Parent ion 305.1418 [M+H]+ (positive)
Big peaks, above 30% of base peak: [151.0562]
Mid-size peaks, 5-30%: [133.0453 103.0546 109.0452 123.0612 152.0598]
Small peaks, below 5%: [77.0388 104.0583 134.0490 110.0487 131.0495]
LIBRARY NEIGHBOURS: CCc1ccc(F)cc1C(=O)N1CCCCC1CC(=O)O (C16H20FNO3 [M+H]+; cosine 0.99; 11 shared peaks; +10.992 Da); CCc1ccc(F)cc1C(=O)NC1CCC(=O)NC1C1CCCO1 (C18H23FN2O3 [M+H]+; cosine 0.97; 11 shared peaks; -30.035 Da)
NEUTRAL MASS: 304.1336
CANDIDATE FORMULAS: C15H17FN4O2 (+3.2 ppm), C16H26Cl2O (-5.1 ppm), C14H21FO6 (+7.6 ppm); 34 CHNOPSFCl formulas within 10 ppm
FORMULA: C15H17FN4O2
FRAGMENTS: 151.0562 C9H8FO+, 133.0453 C9H6F+, 123.0612 C8H8F+, 109.0452 C7H6F+, 103.0546 C8H7+
SMILES: CCc1ccc(F)cc1C(=O)NC1CCOC1c1ncn[nH]1
NAME: 2-ethyl-5-fluoro-N-[(2R,3S)-2-(1H-1,2,4-triazol-5-yl)oxolan-3-yl]benzamide
INSTRUMENT: Bruker timsTOF Pro 2
COLLISION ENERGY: 40 eV
CCS: 169.8
